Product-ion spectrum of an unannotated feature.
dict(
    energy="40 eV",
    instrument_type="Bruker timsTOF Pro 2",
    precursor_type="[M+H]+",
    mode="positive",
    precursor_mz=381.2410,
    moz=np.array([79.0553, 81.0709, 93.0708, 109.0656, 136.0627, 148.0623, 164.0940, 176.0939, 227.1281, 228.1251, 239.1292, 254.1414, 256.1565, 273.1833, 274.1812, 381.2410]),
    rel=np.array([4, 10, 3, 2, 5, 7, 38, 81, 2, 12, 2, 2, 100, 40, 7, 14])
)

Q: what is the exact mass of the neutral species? 380.2325. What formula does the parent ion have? C21H29N6O+. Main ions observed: 273.1833 C14H21N6+, 256.1565 C14H18N5+, 228.1251 C12H14N5+, 176.0939 C8H10N5+, 164.0940 C7H10N5+, 148.0623 C6H6N5+, 136.0627 C5H6N5+, 81.0709 C6H9+. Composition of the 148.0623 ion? C6H6N5+. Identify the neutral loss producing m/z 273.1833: C7H8O. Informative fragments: 136.0627 = protonated adenine. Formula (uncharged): C21H28N6O. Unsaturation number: 11. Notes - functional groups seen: amide; aniline nitrogen; pyrrolidine; imidazole; pyrimidine. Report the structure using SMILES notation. CCn1cnc2c(N3CCC4(NC(=O)C5CC5C5CC5)CCCC34)ncnc21.
